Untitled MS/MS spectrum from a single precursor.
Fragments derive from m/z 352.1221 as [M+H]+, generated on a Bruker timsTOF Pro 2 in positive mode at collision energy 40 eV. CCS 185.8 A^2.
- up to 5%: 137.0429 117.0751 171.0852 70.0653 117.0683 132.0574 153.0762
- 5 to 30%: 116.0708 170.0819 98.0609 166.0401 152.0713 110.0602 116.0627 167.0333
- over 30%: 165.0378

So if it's [M+H]+, the molecule itself is 352.1221 - 1.0073 = 351.1148 Da.
Accurate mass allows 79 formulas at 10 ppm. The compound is C17H21NO5S (+2.2 ppm, 8 rings plus double bonds).
Consistent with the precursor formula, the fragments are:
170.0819 C8H12NO3+, loss of C9H10O2S
165.0378 C9H9OS+, loss of C8H13NO4
152.0713 C8H10NO2+, loss of C9H12O3S
137.0429 C8H9S+, loss of C9H13NO5
116.0708 C5H10NO2+, loss of C12H12O3S
116.0627 C9H8+, loss of C8H14NO5S
110.0602 C6H8NO+, loss of C11H14O4S
98.0609 C5H8NO+, loss of C12H14O4S
Suggested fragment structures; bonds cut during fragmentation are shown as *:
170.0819 *CCC(=O)N1CCC(C(=O)O)C1
152.0713 *CCC(=O)N1CCC(C(*)=O)C1
116.0708 *N1CCC(C(=O)O)C1
116.0627 *c1ccc2c(c1)CCC2
Identified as O=C(O)C1CCN(C(=O)CCS(=O)(=O)c2ccc3c(c2)CCC3)C1 (molecular formula C17H21NO5S).
